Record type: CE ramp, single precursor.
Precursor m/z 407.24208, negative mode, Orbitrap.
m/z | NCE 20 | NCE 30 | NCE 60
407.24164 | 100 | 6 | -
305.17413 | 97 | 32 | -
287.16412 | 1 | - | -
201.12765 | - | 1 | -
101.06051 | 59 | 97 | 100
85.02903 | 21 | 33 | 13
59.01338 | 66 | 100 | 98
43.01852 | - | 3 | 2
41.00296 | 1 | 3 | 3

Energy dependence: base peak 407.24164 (C23H35O6-) at low CE -> 101.06051 (C5H9O2-) at high CE.
adduct	[M-H]-
fragments	305.17413 C18H25O4-, 101.06051 C5H9O2-, 85.02903 C4H5O2-, 59.01338 C2H3O2-
formula	C23H36O6
np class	Polyketides; Cyclic polyketides; Monacolins and Monacolin derivatives
name	Mevinic acid
smiles	CCC(C)C(=O)OC1CCC=C2C=CC(C)C(CCC(O)CC(O)CC(=O)O)C21
